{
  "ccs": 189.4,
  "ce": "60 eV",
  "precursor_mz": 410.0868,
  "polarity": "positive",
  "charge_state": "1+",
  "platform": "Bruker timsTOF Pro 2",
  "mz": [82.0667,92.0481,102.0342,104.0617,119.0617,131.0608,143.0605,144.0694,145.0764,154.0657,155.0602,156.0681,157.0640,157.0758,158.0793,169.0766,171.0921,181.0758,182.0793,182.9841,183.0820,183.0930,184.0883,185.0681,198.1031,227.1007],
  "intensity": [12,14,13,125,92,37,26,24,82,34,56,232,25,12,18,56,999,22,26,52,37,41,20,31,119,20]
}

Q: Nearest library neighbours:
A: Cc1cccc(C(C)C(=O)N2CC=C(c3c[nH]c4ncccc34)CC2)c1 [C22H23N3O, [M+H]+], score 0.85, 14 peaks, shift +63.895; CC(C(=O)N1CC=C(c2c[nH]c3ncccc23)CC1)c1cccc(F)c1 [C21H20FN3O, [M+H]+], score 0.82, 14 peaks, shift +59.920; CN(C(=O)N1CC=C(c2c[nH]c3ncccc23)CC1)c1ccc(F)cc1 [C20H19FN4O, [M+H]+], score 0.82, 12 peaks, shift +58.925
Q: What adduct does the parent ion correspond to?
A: [M+H]+
Q: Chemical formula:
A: C21H20BrN3O
Q: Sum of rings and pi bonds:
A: 13
Q: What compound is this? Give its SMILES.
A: CC(C(=O)N1CC=C(c2c[nH]c3ncccc23)CC1)c1cccc(Br)c1
